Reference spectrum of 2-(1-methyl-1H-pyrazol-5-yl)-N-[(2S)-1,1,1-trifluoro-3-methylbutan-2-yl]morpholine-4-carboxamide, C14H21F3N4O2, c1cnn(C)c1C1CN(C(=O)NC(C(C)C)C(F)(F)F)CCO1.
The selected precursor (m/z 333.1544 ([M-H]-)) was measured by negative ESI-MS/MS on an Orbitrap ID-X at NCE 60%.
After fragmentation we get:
136.0883   0.40 (C7H10N3-) / 123.0567   0.11 (C6H7N2O-) / 121.0648   0.05 / 93.0460   0.05 (C5H5N2-) / 84.0455   1.00 (C4H6NO-) / 81.0458   0.98 (C4H5N2-) / 68.9957   0.21 (CF3-) / 66.0348   0.58 (C4H4N-) / 57.0345   0.24 (C3H5O-) / 55.0188   0.06 (C3H3O-) / 54.0348   0.19 (C3H4N-) / 41.9984   0.05 (CNO-)
